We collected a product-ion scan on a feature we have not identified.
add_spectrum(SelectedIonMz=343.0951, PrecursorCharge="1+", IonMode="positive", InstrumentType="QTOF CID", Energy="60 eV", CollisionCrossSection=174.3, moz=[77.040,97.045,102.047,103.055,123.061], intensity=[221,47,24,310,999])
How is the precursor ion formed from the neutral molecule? [M+H]+
Q: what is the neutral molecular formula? C15H19FN2O2S2
Which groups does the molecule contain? sulfonamide, benzene ring, thiazole, aryl fluoride
Elucidated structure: Cc1ccc(CS(=O)(=O)N(C)CCc2ncc(C)s2)c(F)c1
